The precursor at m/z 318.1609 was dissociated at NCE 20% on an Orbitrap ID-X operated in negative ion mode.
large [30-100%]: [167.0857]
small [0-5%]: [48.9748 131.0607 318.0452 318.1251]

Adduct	[M-H]-
Formula	C20H21N3O
Rdbe	12
Groups	amide, benzene ring, imidazole
Smiles	O=C(NCCCn1ccnc1)C(c1ccccc1)c1ccccc1
